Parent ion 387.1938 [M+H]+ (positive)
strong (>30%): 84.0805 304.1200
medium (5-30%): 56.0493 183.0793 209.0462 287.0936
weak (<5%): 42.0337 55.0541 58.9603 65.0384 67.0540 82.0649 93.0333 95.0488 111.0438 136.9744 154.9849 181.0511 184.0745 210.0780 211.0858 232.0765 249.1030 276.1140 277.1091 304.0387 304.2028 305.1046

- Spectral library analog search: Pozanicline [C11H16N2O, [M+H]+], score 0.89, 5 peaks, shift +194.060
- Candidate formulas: C10H25F2N10O2P (-0.6 ppm), C22H22N6O (+2.6 ppm), C16H24F2N6O3 (-3.3 ppm), C15H32Cl2N4O3 (+3.6 ppm), C18H27F5O3 (-3.9 ppm); 45 CHNOPSFCl formulas within 5 ppm
- Which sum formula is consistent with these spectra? C22H22N6O
- Fingerprint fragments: 84.0805 = tetrahydropyridinium (piperidine type)
- Based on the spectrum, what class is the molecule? Benzenoids > Benzene and substituted derivatives > Diphenylethers
- Suggested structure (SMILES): Nc1ncnc2c1c(-c1ccc(Oc3ccccc3)cc1)nn2C1CCCNC1
- Identify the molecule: Btk inhibitor 1
- Instrument: Orbitrap ID-X
- Which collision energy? 60% (normalized)
